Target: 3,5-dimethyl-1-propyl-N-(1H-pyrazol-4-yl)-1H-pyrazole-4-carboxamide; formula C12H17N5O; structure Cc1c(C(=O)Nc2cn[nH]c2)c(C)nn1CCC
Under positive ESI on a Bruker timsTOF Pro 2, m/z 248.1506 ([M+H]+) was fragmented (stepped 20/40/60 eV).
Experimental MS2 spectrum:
high: [248.151 [C12H18N5O+]; 123.056 [C6H7N2O+]; 165.103 [C9H13N2O+]; 97.077 [C5H9N2+]]
mid: [206.104 [C9H12N5O+]; 139.123 [C8H15N2+]; 82.041 [C3H4N3+]]
low: [82.029; 110.036 [C4H4N3O+]]
